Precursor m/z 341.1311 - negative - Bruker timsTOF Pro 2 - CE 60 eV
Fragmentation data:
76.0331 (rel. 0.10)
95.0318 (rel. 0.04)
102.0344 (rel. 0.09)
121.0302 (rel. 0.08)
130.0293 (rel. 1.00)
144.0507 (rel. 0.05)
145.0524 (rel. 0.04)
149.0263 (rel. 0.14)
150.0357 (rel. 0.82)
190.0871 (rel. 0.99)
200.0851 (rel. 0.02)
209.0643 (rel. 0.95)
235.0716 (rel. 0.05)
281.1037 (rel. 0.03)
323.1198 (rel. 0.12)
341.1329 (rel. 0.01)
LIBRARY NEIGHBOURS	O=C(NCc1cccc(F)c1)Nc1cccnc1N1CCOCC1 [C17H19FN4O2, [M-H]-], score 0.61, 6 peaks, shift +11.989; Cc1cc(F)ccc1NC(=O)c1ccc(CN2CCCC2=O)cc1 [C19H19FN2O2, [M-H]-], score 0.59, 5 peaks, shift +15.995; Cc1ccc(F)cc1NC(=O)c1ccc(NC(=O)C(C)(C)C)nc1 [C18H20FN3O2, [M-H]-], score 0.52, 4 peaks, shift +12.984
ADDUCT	[M-H]-
CANDIDATE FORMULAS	C19H19FN2O3 (+1.2 ppm), C16H23ClF4O (+3.0 ppm), C16H26ClF3S (-3.5 ppm), C10H24FN6O2PS (-5.7 ppm), C19H22ClF3 (+6.3 ppm); 63 CHNOPSFCl formulas within 10 ppm
FORMULA	C19H19FN2O3
PRECURSOR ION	C19H18FN2O3-
SMILES	Cc1c(F)cccc1NC(=O)c1ccc(C(=O)N2CCOCC2)cc1
